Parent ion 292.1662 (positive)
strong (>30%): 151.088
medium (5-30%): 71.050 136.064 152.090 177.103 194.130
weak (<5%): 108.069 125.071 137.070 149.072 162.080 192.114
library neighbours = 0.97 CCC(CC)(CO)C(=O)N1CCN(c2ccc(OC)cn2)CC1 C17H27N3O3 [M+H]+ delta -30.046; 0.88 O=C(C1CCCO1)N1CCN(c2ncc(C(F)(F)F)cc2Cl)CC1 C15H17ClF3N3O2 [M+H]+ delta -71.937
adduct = [M+H]+
formula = C15H21N3O3
precursor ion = C15H22N3O3+
groups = amide; methoxy; pyridine; piperazine
smiles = COc1ccc(N2CCN(C(=O)C3CCCO3)CC2)nc1
instrument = Bruker timsTOF Pro 2
collision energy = 40 eV
ccs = 162.6
